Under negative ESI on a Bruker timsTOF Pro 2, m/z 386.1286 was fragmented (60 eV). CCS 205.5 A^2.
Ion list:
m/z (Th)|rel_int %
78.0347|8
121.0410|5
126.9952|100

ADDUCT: [M-H]-
FORMULA: C20H22ClN3O3
FRAGMENTS: 126.9952 C6H4ClO-, 121.0410 C6H5N2O-, 78.0347 C5H4N-
SMILES: CC(Oc1ccccc1Cl)C(=O)NC1CCN(C(=O)c2ccncc2)CC1
